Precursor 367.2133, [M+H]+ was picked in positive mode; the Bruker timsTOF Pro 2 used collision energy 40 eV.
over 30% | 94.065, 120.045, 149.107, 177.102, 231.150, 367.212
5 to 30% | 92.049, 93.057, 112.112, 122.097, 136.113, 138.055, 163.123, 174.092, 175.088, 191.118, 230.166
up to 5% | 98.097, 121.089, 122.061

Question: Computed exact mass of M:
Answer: 366.2056
Question: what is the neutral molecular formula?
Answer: C21H26N4O2
Question: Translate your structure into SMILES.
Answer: Cc1cc(C(=O)N2CC(C)(C)N(C(=O)c3ccnc(C)c3)CC2C)ccn1
